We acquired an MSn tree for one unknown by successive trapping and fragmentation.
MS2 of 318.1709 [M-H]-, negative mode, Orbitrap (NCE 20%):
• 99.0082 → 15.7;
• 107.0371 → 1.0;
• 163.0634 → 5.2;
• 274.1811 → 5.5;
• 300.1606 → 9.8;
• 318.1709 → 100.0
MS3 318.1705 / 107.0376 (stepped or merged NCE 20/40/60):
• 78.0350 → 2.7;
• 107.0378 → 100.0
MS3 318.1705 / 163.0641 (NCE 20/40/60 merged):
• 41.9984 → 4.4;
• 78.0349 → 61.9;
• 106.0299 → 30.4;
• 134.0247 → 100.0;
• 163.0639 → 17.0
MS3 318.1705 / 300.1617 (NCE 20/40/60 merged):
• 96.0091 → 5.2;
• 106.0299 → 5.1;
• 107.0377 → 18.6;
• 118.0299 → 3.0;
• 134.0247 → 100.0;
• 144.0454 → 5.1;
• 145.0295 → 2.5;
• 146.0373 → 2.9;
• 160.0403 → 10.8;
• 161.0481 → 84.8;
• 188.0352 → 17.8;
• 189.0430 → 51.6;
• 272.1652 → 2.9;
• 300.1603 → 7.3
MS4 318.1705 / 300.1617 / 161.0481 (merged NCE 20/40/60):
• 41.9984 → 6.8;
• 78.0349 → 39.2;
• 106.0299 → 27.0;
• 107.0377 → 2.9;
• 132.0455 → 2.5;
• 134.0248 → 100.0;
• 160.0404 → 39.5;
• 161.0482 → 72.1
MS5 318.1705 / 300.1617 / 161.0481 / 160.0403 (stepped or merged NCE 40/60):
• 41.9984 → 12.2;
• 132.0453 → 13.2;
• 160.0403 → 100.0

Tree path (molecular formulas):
C18H24NO4-, minus C12H19O3 gives C6H5NO-
C18H24NO4-, minus C9H15O2 gives C9H9NO2-
C18H24NO4-, minus H2O gives C18H22NO3-, minus C9H15O gives C9H7NO2-, minus H gives C9H6NO2-
1. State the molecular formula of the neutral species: C18H25NO4
2. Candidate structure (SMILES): O=C(O)CCC(=O)Nc1ccc(OCCC2CCCCC2)cc1
3. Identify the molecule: 4-[4-(2-cyclohexylethoxy)anilino]-4-oxobutanoic acid
